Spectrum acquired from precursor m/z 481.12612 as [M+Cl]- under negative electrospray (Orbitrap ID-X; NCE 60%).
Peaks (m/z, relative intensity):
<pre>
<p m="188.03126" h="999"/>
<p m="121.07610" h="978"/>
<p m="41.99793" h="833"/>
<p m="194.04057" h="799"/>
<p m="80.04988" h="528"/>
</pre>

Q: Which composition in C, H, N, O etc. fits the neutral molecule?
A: C22H21F3N4O3
Q: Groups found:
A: amide; benzene ring; piperidine; furan; pyrazole; trifluoromethyl
Q: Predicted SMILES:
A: O=C(NCc1ccco1)c1cc(C2CCN(C(=O)c3cccc(C(F)(F)F)c3)CC2)[nH]n1
